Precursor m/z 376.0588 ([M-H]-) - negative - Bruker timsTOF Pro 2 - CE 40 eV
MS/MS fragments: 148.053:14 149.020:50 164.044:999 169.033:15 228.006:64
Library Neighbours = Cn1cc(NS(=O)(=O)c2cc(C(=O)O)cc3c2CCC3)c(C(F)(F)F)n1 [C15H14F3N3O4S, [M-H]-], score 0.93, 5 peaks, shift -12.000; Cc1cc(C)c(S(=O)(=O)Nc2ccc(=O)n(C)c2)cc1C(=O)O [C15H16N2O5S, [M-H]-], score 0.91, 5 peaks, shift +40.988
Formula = C14H14F3N3O4S
Smiles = Cc1cc(C(=O)O)cc(S(=O)(=O)Nc2cn(C)nc2C(F)(F)F)c1C
